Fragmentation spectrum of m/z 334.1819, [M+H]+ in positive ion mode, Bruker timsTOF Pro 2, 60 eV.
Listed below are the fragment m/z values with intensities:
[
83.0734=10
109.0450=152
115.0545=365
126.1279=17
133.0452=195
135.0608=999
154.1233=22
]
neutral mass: 333.1740
precursor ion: C19H25FNO3+
fragments: 135.0608 C9H8F+, 133.0452 C9H6F+, 115.0545 C9H7+, 109.0450 C7H6F+
diagnostic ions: 109.0450 = fluorobenzyl
formula: C19H24FNO3
rdbe: 8
groups: carboxylic acid, amide, benzene ring, piperidine, aryl fluoride
smiles: CC(C)(C(=O)O)C1CCCN(C(=O)C2CCc3cc(F)ccc32)C1
